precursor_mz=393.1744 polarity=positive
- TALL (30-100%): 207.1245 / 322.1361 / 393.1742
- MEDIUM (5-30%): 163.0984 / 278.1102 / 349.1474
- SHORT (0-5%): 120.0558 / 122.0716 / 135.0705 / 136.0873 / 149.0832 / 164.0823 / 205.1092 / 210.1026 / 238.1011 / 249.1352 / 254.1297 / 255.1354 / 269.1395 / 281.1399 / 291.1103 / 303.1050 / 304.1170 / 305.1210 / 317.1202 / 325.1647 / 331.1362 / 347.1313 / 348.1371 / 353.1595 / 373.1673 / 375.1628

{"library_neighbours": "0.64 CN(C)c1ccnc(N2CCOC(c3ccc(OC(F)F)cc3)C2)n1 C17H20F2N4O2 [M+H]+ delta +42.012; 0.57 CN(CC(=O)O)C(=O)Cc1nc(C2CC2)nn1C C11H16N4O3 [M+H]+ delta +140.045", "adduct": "[M+H]+", "candidate_formulas": "C22H24N4OS (+0.1 ppm), C19H22F2N4O3 (+2.9 ppm), C20H34Cl2OS (-9.2 ppm); 115 CHNOPSFCl formulas within 10 ppm", "formula": "C19H22F2N4O3", "rdbe": "10", "name": "2-[4-(difluoromethoxy)phenyl]-4-[2-(morpholin-4-yl)pyrimidin-4-yl]morpholine", "smiles": "FC(F)Oc1ccc(C2CN(c3ccnc(N4CCOCC4)n3)CCO2)cc1", "instrument": "Bruker timsTOF Pro 2", "collision_energy": "40 eV", "ccs": "192.7"}
